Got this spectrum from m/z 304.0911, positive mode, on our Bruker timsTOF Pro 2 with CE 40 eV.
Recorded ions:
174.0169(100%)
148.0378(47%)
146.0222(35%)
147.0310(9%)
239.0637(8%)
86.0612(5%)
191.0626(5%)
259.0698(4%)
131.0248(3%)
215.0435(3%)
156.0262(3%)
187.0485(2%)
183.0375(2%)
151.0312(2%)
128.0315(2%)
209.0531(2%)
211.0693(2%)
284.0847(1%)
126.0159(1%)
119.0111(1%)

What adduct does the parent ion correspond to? [M+H]+. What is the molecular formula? C12H12F3N3O3. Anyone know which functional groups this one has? amide, pyridine, morpholine, trifluoromethyl. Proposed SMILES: NC(=O)C1CN(C(=O)c2ccncc2C(F)(F)F)CCO1.
